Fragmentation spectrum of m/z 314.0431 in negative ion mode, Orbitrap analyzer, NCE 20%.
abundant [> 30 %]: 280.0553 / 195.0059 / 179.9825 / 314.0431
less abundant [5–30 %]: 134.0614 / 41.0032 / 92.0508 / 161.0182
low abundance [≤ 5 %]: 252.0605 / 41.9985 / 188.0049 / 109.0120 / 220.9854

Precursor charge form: [M-H]-
Elemental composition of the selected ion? C15H12N3OS2-
Major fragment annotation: 195.0059 C8H7N2S2-; 179.9825 C7H4N2S2-; 134.0614 C8H8NO-
Which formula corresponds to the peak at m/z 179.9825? C7H4N2S2-
What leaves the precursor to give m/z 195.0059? C7H5NO
Suggest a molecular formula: C15H13N3OS2
Key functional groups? amide; thioether; benzene ring
Proposed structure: c1cc(CSCC(=O)Nc2ccccc2)cc2nsnc12
